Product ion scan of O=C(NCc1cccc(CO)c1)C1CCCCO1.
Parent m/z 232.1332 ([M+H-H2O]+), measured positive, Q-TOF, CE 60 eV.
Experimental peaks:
77.038 (1000) C6H5+
78.046 (67) C6H6+
79.054 (392) C6H7+
91.054 (173) C7H7+
103.055 (393) C8H7+
105.070 (369) C8H9+
115.054 (158)
117.058 (118) C8H7N+
127.054 (67)
128.062 (272)
142.066 (203) C10H8N+
160.077 (67) C10H10NO+
CCS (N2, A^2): 150.9
